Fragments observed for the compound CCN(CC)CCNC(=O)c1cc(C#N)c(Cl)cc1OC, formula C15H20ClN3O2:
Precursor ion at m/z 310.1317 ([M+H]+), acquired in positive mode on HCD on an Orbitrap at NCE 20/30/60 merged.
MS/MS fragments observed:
High (>30%): 237.0427 [C11H10ClN2O2+] / 194.0006 [C9H5ClNO2+] / 310.1321 [C15H21ClN3O2+]. Mid (5-30%): 193.0167 [C9H6ClN2O+] / 74.0964 [C4H12N+] / 184.0163 [C8H7ClNO2+]. Low (<5%): 150.9822 [C7H2ClNO+] / 222.0197 [C10H7ClN2O2+] / 166.0057 [C8H5ClNO+] / 45.0336.
